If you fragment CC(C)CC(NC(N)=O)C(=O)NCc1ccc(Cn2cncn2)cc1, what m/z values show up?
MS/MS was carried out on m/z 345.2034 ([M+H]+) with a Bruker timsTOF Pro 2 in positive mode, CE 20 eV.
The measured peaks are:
Small peaks (0-5%): m/z 276.170 345.204
Mid-size peaks (5-30%): m/z 120.081 216.139 259.144 157.098 328.177 86.096 172.087
Big peaks (30-100%): m/z 302.198 233.165 189.114 129.102
